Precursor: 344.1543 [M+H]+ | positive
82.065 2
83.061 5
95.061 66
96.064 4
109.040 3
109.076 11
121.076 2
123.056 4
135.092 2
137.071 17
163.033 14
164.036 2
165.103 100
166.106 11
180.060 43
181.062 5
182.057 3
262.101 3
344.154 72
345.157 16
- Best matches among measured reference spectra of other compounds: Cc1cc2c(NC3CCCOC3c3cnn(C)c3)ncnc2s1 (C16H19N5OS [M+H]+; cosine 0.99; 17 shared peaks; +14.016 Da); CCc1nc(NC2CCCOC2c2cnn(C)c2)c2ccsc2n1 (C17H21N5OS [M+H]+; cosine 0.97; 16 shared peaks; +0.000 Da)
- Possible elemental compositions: C17H21N5OS (+1.0 ppm), C13H29NO5S2 (-4.9 ppm), C19H22ClN3O (+5.5 ppm), C9H20ClF2N9O (+6.7 ppm); 50 CHNOPSFCl formulas within 10 ppm
- What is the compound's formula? C17H21N5OS
- Annotate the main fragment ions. 180.060 C8H10N3S+; 165.103 C9H13N2O+; 163.033 C8H7N2S+; 137.071 C7H9N2O+; 95.061 C5H7N2+
- Which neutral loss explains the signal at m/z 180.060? C9H12N2O
- Inferred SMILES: Cc1nc(NC2CCCOC2c2cnn(C)c2)c2c(C)csc2n1
- Which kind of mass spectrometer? Bruker timsTOF Pro 2
- Energy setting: 20/40/60 eV combined
- Collision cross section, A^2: 179.7
